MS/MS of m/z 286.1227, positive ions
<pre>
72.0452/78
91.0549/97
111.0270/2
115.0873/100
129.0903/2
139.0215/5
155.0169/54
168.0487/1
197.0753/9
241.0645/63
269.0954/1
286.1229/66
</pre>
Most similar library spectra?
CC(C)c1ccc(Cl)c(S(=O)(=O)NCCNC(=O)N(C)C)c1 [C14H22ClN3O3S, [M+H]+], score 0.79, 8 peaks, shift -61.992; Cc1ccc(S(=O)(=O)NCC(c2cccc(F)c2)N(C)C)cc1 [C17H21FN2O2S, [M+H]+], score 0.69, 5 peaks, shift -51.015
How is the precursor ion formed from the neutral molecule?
[M+H]+
Formula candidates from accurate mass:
C12H19N3O3S (+2.5 ppm), C15H15F4N (+4.8 ppm), C7H20ClN7OS (+5.5 ppm), C12H19F4NS (-7.0 ppm); 28 CHNOPSFCl formulas within 10 ppm
Molecular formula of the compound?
C12H19N3O3S
Which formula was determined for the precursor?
C12H20N3O3S+
Report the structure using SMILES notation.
Cc1ccccc1S(=O)(=O)NCCNC(=O)N(C)C
Which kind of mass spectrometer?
Bruker timsTOF Pro 2
Which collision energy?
stepped 20/40/60 eV
CCS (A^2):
161.8
